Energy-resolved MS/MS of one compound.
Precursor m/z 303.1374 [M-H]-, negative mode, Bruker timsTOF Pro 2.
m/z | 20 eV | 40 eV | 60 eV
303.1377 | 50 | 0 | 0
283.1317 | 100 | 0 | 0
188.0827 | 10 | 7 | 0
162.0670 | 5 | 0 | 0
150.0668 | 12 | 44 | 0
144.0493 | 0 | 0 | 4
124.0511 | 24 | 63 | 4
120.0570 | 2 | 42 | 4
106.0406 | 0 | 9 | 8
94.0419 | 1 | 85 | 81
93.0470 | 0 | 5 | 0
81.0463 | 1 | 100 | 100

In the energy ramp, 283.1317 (C14H15N6O-) starts as the base peak and 81.0463 (C4H5N2-) ends as it.
fragments: 283.1317 C14H15N6O-; 188.0827 C10H10N3O-; 150.0668 C7H8N3O-; 124.0511 C5H6N3O-; 120.0570 C6H6N3-; 81.0463 C4H5N2-
formula: C14H17FN6O
smiles: Cc1nc(C(=O)NCC2CC(F)CN2c2cccnn2)c[nH]1
